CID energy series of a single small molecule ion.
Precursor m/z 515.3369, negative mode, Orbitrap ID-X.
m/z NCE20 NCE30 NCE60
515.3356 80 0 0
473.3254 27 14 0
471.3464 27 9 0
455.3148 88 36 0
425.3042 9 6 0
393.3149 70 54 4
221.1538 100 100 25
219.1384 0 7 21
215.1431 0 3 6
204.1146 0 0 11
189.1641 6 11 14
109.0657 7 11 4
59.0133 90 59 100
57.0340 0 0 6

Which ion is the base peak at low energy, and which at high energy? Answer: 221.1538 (C14H21O2-) and 59.0133 (C2H3O2-), respectively.
1. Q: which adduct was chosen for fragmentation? [M-H]-
2. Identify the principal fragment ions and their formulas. 473.3254 C29H45O5-, 471.3464 C30H47O4-, 455.3148 C29H43O4-, 393.3149 C28H41O-, 221.1538 C14H21O2-, 219.1384 C14H19O2-, 204.1146 C13H16O2-, 189.1641 C14H21-
3. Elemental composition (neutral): C31H48O6
4. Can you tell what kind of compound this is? Steroid esters
5. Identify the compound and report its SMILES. CC(=O)OC1CC2(C)C(CC(O)C3C4(C)CCC(O)C(C)C4CCC32C)C1=C(CCC=C(C)C)C(=O)O
6. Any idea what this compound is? fusidic acid
